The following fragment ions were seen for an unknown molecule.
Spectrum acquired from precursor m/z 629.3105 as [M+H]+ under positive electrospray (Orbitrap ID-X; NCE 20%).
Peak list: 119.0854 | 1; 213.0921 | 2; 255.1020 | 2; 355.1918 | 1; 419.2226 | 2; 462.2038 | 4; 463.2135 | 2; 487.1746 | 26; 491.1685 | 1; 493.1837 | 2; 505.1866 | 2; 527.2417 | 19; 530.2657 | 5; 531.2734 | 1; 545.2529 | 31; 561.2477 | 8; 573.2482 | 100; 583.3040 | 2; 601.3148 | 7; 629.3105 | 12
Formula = C38H44O8
Class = Benzopyrans
Groups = carboxylic acid; ketone; phenol; benzene ring; prenyl
Smiles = C=C(C)C1CCC2(C)CC1c1c(O)c3c(c(CC=C(C)C)c1O2)OC12C(=CC4CC1C(C)(C)OC2(CC=C(C)C(=O)O)C4=O)C3=O
Name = Gambogellic Acid
Reported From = Garcinia hanburyi
